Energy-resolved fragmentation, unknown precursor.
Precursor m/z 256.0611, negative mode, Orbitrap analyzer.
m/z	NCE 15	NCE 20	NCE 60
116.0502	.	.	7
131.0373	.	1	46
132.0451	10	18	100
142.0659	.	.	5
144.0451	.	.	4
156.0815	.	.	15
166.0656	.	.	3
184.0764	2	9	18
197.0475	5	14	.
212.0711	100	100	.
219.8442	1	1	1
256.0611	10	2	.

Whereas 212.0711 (C13H10NO2-) is the most intense fragment under gentle conditions, 132.0451 (C8H6NO-) prevails under harsh ones.
1. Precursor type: [M-H]-
2. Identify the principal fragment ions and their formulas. 212.0711 C13H10NO2-, 197.0475 C12H7NO2-, 184.0764 C12H10NO-, 156.0815 C11H10N-, 132.0451 C8H6NO-, 131.0373 C8H5NO-
3. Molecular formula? C14H11NO4
4. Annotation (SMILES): O=C(O)c1occc1CN1C(=O)Cc2ccccc21
